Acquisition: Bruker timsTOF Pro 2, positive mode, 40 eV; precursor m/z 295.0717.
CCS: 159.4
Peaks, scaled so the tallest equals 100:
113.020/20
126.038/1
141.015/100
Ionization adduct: [M+H]+
Which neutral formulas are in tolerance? C14H12F2N2OS (+2.0 ppm), C17H6N6 (-3.3 ppm), C11H11ClN6O2 (+4.2 ppm), C14H15FN2S2 (-5.6 ppm), C11H16F2N2OS2 (-9.5 ppm); 56 CHNOPSFCl formulas within 10 ppm
MolecularFormula: C14H12F2N2OS
The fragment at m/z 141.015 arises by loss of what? C7H10N2S
Translate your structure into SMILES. Cc1csc(N(C(=O)c2cc(F)ccc2F)C2CC2)n1
Which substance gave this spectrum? N-cyclopropyl-2,5-difluoro-N-(4-methyl-1,3-thiazol-2-yl)benzamide
